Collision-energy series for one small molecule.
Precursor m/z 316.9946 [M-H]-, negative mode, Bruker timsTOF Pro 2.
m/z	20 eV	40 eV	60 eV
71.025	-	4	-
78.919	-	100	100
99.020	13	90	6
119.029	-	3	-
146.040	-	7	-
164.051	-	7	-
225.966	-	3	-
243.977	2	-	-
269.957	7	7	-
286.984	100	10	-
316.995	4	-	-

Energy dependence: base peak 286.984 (C10H9BrFN2O2-) at low CE -> 78.919 (Br-) at high CE.
formula	C11H12BrFN2O3
smiles	Cc1c(Br)cc(F)cc1C(=O)NC(CO)C(N)=O
